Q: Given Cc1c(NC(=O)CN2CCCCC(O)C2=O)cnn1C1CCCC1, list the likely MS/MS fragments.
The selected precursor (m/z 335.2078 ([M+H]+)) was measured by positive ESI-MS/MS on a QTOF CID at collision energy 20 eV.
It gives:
114.0927 0.06 <C6H12NO+>
142.0871 0.26 <C7H12NO2+>
166.1345 0.07 <C9H16N3+>
170.0824 1.00 <C8H12NO3+>
335.2089 0.38 <C17H27N4O3+>
Collision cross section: 266.4
